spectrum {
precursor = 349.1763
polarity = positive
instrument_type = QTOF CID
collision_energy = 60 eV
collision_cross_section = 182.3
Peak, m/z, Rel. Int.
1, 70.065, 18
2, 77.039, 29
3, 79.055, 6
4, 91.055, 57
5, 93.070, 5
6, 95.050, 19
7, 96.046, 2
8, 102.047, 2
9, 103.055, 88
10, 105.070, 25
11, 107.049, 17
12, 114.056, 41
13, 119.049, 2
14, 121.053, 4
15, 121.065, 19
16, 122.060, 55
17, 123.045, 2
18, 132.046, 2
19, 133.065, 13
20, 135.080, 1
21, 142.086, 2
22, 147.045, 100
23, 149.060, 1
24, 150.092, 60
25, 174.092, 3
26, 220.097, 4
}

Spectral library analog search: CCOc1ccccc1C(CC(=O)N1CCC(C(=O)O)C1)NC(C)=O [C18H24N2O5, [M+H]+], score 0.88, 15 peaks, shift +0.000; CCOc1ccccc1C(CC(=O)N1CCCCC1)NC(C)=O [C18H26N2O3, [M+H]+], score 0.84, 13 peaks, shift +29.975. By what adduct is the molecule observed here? [M+H]+. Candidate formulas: C18H24N2O5 (+1.4 ppm), C16H21FN6O2 (-5.7 ppm), C11H21FN8O4 (+5.9 ppm), C22H24N2S (+8.6 ppm), C21H26ClFO (+9.8 ppm); 55 CHNOPSFCl formulas within 10 ppm. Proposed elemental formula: C18H24N2O5. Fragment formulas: 150.092 C9H12NO+; 147.045 C9H7O2+; 103.055 C8H7+. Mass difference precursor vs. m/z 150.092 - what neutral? C9H13NO4. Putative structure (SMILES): CCOc1ccccc1C(CC(=O)N1CCCC1C(=O)O)NC(C)=O. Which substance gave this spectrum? 1-[3-acetamido-3-(2-ethoxyphenyl)propanoyl]pyrrolidine-2-carboxylic acid.
